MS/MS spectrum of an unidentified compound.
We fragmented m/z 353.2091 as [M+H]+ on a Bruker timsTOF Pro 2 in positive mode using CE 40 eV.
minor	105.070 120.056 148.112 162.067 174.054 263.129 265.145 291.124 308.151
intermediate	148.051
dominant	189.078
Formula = C19H24N6O
Smiles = CN(C)Cc1ccccc1CNC(=O)c1cn(C)nc1-c1cnn(C)c1
